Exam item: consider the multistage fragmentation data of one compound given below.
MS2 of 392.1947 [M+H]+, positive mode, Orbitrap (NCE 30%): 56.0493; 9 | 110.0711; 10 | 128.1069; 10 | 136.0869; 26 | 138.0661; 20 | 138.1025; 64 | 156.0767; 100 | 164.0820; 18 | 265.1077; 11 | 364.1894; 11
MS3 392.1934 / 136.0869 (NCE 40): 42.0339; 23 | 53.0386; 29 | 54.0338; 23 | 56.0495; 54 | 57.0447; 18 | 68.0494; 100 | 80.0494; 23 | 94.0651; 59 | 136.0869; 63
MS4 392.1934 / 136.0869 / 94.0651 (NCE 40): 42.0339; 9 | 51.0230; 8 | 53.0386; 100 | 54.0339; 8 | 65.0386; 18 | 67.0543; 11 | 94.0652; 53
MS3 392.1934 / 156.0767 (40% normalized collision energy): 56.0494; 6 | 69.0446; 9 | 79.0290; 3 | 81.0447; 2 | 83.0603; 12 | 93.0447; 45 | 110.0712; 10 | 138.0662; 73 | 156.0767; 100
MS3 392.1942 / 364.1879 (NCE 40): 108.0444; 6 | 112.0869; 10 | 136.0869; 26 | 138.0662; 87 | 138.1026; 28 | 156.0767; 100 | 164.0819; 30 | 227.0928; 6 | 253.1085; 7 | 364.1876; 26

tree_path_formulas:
C19H22N9O+, minus N2 gives C19H22N7O+
FORMULA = C19H21N9O
SMILES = C1CC1c1nc(-c2cccc(NC(=O)C3=C(C)N(C)c4nnnn4C3C)c2)n[nH]1
